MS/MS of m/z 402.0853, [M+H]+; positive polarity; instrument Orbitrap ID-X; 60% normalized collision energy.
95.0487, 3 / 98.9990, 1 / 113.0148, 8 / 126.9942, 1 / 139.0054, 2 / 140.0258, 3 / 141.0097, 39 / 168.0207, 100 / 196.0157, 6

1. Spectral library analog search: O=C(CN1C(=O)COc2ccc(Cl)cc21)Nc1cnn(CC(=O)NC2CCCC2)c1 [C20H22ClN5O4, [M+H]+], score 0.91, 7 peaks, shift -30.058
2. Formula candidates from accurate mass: C9H20Cl2F3N7OS (+0.3 ppm), C19H16ClN3O5 (+0.4 ppm), C23H10F3N3O (+1.1 ppm), C11H20ClN5O7S (+2.1 ppm); 100 CHNOPSFCl formulas within 5 ppm
3. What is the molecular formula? C19H16ClN3O5
4. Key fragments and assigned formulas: 168.0207 C8H7ClNO+, 141.0097 C7H6ClO+, 113.0148 C6H6Cl+
5. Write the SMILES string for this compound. COc1ccc(-c2noc(CN3C(=O)COc4ccc(Cl)cc43)n2)c(OC)c1
